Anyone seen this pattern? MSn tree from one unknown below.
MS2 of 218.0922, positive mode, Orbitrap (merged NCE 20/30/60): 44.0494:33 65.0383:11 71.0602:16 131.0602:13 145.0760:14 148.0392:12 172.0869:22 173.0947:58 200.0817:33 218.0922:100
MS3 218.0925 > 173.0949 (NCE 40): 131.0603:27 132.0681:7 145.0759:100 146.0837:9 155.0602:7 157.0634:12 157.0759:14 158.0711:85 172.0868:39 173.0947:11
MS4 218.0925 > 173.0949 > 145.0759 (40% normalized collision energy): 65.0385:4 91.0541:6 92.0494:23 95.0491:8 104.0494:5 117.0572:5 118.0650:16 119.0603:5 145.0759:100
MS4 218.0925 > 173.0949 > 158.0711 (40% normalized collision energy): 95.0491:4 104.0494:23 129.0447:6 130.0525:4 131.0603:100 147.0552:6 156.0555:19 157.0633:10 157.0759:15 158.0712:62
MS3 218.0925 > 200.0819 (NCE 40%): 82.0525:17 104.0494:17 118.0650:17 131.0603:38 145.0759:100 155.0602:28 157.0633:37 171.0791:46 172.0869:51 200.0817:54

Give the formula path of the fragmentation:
C11H12N3O2+ -(CHO2)-> C10H11N3+ -(CH2N)-> C9H9N2+
C11H12N3O2+ -(CHO2)-> C10H11N3+ -(CH3)-> C9H8N3+
C11H12N3O2+ -(H2O)-> C11H10N3O+
Adduct: [M+H]+
Formula: C11H11N3O2
Smiles: Cn1cc(Nc2cccc(C(=O)O)c2)cn1
